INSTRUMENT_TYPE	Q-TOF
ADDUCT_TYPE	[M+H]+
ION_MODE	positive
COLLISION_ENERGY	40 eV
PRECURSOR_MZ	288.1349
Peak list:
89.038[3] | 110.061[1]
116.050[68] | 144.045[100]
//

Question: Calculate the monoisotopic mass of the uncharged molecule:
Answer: 287.1270
Question: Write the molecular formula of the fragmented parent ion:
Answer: C15H18N3O3+
Question: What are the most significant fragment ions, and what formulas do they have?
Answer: 144.045 C9H6NO+, 116.050 C8H6N+
Question: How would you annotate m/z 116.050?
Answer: C8H6N+
Question: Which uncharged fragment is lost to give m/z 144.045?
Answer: C6H12N2O2
Question: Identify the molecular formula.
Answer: C15H17N3O3
Question: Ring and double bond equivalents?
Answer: 9
Question: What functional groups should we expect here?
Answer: amide; alcohol; benzene ring; indole; piperidine
Question: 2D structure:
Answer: C1CN(C(=O)c2cccc3cc[nH]c23)CCC1(O)C(N)=O
